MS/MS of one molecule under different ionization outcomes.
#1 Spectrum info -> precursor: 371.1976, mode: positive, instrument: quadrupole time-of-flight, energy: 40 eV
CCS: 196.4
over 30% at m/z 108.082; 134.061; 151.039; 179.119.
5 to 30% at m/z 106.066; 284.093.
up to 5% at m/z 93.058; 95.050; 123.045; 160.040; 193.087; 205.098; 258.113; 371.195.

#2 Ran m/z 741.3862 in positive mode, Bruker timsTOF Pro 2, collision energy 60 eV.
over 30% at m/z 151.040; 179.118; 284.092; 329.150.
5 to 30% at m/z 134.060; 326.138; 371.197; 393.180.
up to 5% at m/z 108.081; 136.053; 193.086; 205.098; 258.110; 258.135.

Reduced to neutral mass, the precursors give 370.1903 from 371.1976 as [M+H]+; 370.1895 from 741.3862 as [2M+H]+.
Give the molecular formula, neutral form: C21H26N2O4. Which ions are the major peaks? from the [2M+H]+ precursor, 329.150 C18H21N2O4+; 284.092 C16H14NO4+; 179.118 C10H15N2O+; 151.040 C8H7O3+; 134.060 C8H8NO+. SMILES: CCNC(=O)c1ccc(C)c(NC(=O)c2ccc(OC)cc2OC(C)C)c1. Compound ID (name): N-ethyl-3-[4-methoxy-2-(propan-2-yloxy)benzamido]-4-methylbenzamide.
